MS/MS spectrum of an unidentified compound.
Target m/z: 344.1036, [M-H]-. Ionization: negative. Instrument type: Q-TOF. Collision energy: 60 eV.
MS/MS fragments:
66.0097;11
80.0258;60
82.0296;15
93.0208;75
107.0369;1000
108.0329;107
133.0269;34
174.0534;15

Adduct [M-H]- -> M = 344.1036 + 1.0073 = 345.1109 Da
Candidates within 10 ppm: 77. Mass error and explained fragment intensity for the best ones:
C10H13F2N9O3 -0.2 ppm, 100%
C12H19N5O5S +0.5 ppm, 100%
C12H16F5N3O3 -0.9 ppm, 100%
C15H16ClN7O +1.1 ppm, 100%
C14H16N7O2P +1.6 ppm, 100%
Fragment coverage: C15H16ClN7O equals C10H13F2N9O3. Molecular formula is C15H16ClN7O (+1.1 ppm, RDBE 11).
Identify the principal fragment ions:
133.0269 C4HN6-, loss of C11H14ClNO
107.0369 C4H3N4-, loss of C11H12ClN3O
93.0208 C3HN4-, loss of C12H14ClN3O
80.0258 C3H2N3-, loss of C12H13ClN4O
These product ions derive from Cc1nc(C(=O)NC(C)(C)c2cccc(Cl)c2)nn1-c1nnc[nH]1, molecular formula C15H16ClN7O.
